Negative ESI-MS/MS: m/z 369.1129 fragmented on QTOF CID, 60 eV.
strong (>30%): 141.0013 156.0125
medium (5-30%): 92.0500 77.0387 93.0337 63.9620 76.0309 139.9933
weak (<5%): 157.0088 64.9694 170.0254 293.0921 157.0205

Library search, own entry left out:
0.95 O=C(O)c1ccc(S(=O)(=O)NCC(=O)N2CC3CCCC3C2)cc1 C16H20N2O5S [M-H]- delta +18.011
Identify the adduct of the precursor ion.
[M-H]-
Formulas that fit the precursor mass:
C12H18F4N6OS (+0.8 ppm), C16H22N2O6S (+0.9 ppm), C21H19FO5 (-4.0 ppm), C17H15F5N4 (-4.1 ppm); 121 CHNOPSFCl formulas within 10 ppm
Neutral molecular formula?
C16H22N2O6S
Fragmentation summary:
156.0125 C6H6NO2S-, 141.0013 C6H5O2S-, 93.0337 C6H5O-, 92.0500 C6H6N-, 77.0387 C6H5-
Resolved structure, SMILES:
COCC1CCCN(C(=O)CNS(=O)(=O)c2ccc(C(=O)O)cc2)C1
